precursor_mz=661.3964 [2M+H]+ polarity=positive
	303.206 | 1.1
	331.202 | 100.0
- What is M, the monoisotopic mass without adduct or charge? 330.1943
- Give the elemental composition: C19H26N2O3
- Assigned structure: C1CN(C(=O)c2cccc(C3CCOC3)c2)C(CC(C)C)C(=O)N1
- MS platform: Bruker timsTOF Pro 2
- Energy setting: 20 eV
- CCS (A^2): 251.6
